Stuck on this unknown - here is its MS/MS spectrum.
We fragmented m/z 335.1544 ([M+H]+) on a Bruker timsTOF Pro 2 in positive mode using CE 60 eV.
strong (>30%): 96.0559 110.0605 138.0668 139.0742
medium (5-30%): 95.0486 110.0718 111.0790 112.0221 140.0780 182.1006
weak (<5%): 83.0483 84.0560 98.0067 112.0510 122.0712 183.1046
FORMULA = C16H22N4O2S
SMILES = CCCC1CCc2c(sc(=O)n2Cc2nnc3n2CCOC3)C1
